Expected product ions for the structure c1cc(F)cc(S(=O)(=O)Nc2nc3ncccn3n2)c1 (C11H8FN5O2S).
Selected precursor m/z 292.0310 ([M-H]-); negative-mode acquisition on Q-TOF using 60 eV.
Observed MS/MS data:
  198.9973 7
  158.9914 7
  135.0356 5
  134.0468 7
  119.0374 4
  111.0251 12
  105.0339 4
  95.0298 100
  92.0249 16
  75.0233 33
